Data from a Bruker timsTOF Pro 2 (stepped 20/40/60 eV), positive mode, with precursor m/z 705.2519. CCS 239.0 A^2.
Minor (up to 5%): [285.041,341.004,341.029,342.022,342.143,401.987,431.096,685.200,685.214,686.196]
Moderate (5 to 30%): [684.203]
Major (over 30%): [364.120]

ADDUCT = [2M+Na]+
FORMULA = C17H19N5OS
NAME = 1-{[3-(1H-imidazol-1-yl)phenyl]methyl}-3-[1-(5-methyl-1,3-thiazol-2-yl)ethyl]urea
SMILES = Cc1cnc(C(C)NC(=O)NCc2cccc(-n3ccnc3)c2)s1
